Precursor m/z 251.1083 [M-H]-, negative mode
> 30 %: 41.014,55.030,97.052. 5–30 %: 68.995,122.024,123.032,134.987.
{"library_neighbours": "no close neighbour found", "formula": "C10H16N6S", "precursor_ion": "C10H15N6S-", "groups": "nitrile; guanidine; thioether; imidazole", "smiles": "CN=C(NC#N)NCCSCc1nc[nH]c1C", "name": "cimetidine", "instrument": "Orbitrap ID-X", "collision_energy": "60% (normalized)"}
